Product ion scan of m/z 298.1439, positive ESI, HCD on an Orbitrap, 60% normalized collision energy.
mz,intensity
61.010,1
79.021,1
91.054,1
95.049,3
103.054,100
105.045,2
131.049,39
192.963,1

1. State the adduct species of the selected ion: [M+H]+
2. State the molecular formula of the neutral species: C18H19NO3
3. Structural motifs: amide, alcohol, methoxy, benzene ring
4. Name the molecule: (-)-aegeline
5. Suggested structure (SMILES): COc1ccc(C(O)CNC(=O)C=Cc2ccccc2)cc1
